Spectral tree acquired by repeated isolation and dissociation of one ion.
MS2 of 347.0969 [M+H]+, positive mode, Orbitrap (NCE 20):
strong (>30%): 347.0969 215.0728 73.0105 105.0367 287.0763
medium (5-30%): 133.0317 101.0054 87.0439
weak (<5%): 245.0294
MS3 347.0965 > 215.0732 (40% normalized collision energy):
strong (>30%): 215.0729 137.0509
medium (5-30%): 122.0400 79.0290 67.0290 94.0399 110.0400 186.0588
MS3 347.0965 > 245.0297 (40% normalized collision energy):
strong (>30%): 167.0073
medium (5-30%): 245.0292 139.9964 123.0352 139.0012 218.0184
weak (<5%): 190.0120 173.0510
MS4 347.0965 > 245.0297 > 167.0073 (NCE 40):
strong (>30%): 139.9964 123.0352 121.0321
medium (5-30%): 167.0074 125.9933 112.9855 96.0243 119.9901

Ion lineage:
C16H16FN4O2S+ -(C5H8O2S)-> C11H8FN4+
C16H16FN4O2S+ -(C5H10O2)-> C11H6FN4S+
Molecular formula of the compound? C16H15FN4O2S. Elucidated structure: CCC(Sc1ccc2nnc(-c3cccc(F)c3)n2n1)C(=O)OC.
